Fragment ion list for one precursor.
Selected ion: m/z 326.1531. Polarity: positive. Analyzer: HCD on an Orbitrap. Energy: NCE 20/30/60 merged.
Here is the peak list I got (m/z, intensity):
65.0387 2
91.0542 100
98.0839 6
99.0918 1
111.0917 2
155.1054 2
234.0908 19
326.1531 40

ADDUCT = [M+H]+
NEUTRAL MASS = 325.1460
PRECURSOR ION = C15H24N3O3S+
FRAGMENTS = 234.0908 C8H16N3O3S+, 98.0839 C5H10N2+, 91.0542 C7H7+
NEUTRAL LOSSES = C7H8 (toluene) to 234.0908
DIAGNOSTIC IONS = 91.0542 = benzyl/tropylium
FORMULA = C15H23N3O3S
RDBE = 6
GROUPS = amide; tertiary amine; sulfonamide; benzene ring; piperazine
SMILES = CN1CCN(C(=O)CN(Cc2ccccc2)S(C)(=O)=O)CC1
